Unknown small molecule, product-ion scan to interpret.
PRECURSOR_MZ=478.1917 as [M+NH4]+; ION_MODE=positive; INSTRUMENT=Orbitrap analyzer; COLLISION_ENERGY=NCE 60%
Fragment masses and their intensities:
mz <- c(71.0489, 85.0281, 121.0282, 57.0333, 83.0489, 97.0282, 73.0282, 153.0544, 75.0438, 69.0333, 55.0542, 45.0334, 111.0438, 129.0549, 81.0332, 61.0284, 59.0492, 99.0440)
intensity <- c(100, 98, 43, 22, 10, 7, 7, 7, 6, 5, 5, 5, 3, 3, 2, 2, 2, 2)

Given [M+NH4]+, one obtains M = 478.1917 - 18.0338 = 460.1579 Da.
Within 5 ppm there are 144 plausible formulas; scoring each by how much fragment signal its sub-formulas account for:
C14H21FN10O7 0.0 ppm, 100%
C20H28O12 -0.4 ppm, 100%
C23H31Cl2FO4 -1.0 ppm, 100%
C15H25N8O7P -1.1 ppm, 100%
Candidate C20H28O12 preferred (-0.4 ppm, RDBE 7); candidates such as C14H21FN10O7 achieve the same coverage only with more heteroatom kinds.
Candidate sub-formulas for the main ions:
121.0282 C7H5O2+, loss of C13H27NO10
85.0281 C4H5O2+, loss of C16H27NO10
83.0489 C5H7O+, loss of C15H25NO11
71.0489 C4H7O+, loss of C16H25NO11
57.0333 C3H5O+, loss of C17H27NO11
Solution: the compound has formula C20H28O12 and SMILES COC(=O)c1ccccc1OC1OC(CO)C(O)C(O)C1OC1OC(C)C(O)C(O)C1O.
The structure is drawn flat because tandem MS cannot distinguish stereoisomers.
